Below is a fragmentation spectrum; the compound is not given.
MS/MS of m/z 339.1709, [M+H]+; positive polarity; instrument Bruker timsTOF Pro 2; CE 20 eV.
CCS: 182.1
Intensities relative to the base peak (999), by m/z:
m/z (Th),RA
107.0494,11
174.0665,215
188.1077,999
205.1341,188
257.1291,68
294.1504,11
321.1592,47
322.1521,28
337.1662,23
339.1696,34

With [M+H]+ as the ion type, we get M = 339.1709 - 1.0073 = 338.1636.
Candidates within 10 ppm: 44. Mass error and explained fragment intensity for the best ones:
C13H22N8OS -0.3 ppm, 97%
C17H23FN2O4 -1.7 ppm, 97%
C20H22N2O3 +1.7 ppm, 97%
C10H20F2N8O3 +2.9 ppm, 97%
C15H23ClN6O +4.2 ppm, 97%
Fragment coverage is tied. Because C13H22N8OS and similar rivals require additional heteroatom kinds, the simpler C20H22N2O3 is chosen (+1.7 ppm; RDBE 11).
Formulas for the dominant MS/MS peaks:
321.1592 C20H21N2O2+, loss of water (H2O)
257.1291 C15H17N2O2+, loss of C5H6O
205.1341 C12H17N2O+, loss of C8H6O2
188.1077 C12H14NO+, loss of C8H9NO2
Substructures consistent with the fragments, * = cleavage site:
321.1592 *c1ccccc1CC(=O)NCc1cccc(NC(=O)C2CCC2)c1
257.1291 *Nc1cccc(CNC(=O)Cc2ccccc2O)c1
205.1341 *NCc1cccc(NC(=O)C2CCC2)c1
188.1077 *Cc1cccc(NC(=O)C2CCC2)c1
What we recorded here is N-(3-{[2-(2-hydroxyphenyl)acetamido]methyl}phenyl)cyclobutanecarboxamide, with formula C20H22N2O3 and SMILES O=C(Cc1ccccc1O)NCc1cccc(NC(=O)C2CCC2)c1.
